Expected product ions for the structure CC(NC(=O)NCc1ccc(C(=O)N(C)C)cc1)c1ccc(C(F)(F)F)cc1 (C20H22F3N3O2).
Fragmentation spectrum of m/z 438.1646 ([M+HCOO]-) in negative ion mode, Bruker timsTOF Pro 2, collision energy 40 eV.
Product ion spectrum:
145.0266/100 C7H4F3-, 148.0765/6 C9H10NO-, 168.0628/2 C9H8F2N-
175.0843/2, 194.0451/4, 199.0251/9 C9H4F3NO-
203.0835/32, 214.0475/19, 220.1057/2
392.1626/5 C20H21F3N3O2-
CCS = 204.8
